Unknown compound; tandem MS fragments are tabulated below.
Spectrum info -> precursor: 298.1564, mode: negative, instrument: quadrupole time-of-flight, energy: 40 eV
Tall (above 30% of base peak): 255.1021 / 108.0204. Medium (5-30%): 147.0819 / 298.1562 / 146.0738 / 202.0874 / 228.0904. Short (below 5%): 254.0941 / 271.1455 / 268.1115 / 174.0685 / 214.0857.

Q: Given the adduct [M-H]-, what is the neutral mass? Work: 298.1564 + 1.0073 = 299.1637 Da.
Accurate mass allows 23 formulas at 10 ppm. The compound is C17H21N3O2 (+1.0 ppm, 9 rings plus double bonds).
Explained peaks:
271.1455 C16H19N2O2-, loss of hydrogen cyanide (CHN)
255.1021 C14H13N3O2-, loss of C3H7
254.0941 C14H12N3O2-, loss of C3H8
228.0904 C13H12N2O2-, loss of C4H8N
147.0819 C10H11O-, loss of C7H9N3O
108.0204 C4H2N3O-, loss of C13H18O
Substructures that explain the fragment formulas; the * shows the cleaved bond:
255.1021 *n1cc(NC(=O)c2ccc3c(c2)CC(C)(C)O3)cn1
254.0941 *n1cc(NC(=O)c2ccc3c(c2)CC(C)(C)O3)cn1
147.0819 *c1ccc2c(c1)CC(C)(C)O2
108.0204 *C(=O)Nc1cnn(*)c1
We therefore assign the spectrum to CC(C)n1cc(NC(=O)c2ccc3c(c2)CC(C)(C)O3)cn1, a compound of formula C17H21N3O2.
